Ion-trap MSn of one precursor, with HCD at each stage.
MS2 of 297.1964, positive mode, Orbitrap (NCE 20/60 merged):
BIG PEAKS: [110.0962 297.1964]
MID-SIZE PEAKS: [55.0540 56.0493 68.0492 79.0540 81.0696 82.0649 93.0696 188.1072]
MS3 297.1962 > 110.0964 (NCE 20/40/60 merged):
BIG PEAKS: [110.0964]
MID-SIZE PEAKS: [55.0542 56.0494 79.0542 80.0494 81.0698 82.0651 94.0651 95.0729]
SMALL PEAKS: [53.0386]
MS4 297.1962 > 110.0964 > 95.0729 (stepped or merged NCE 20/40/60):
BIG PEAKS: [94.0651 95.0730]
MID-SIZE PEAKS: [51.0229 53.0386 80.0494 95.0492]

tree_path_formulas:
C19H25N2O+ -(C12H13NO)-> C7H12N+ -(CH3)-> C6H9N+
Which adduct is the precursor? [M+H]+. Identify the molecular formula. C19H24N2O. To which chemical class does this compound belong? Isoquinolines and derivatives / Isoquinolones and derivatives. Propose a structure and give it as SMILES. O=C1c2cccc3c2C(CCC3)CN1C1CN2CCC1CC2. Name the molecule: Palonosetron.
